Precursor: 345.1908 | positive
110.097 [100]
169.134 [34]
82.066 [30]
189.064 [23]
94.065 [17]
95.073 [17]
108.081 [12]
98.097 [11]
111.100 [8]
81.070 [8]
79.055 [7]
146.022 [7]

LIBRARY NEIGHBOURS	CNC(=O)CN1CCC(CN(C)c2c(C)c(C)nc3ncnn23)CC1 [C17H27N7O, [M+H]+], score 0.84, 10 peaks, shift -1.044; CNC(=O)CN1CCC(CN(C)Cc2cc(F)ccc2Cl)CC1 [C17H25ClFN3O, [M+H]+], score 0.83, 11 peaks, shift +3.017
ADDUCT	[M+H]+
CANDIDATE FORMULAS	C17H28O7 (+0.1 ppm), C15H28ClF3N2O (-2.0 ppm), C16H23F3N4O (+3.3 ppm), C15H25FN4O4 (-7.1 ppm); 43 CHNOPSFCl formulas within 10 ppm
FORMULA	C16H23F3N4O
SMILES	c1(N(C)CC2CCN(CC(=O)NC)CC2)cc(C(F)(F)F)ccn1
INSTRUMENT	Bruker timsTOF Pro 2
COLLISION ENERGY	60 eV
CCS	178.1
